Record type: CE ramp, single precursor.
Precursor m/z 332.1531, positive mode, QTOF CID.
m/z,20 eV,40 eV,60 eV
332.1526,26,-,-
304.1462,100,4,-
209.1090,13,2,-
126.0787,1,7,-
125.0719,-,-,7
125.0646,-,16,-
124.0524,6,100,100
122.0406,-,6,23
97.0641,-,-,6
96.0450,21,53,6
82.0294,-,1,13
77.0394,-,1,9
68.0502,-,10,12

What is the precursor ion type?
[M+H]+
Which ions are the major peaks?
209.1090 C11H14FN2O+; 125.0646 C7H8FN+; 122.0406 C7H5FN+; 68.0502 C4H6N+
MolecularFormula:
C16H18FN5O2
Output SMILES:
c1ccc(N2CCC(N(C)C(=O)Cc3cnnn3C)C2=O)c(F)c1
